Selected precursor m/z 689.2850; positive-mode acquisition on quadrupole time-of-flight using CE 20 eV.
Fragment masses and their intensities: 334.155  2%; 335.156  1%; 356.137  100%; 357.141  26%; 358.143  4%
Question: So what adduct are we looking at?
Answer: [2M+Na]+
Question: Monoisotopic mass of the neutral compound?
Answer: 333.1477
Question: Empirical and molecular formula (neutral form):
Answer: C20H19N3O2
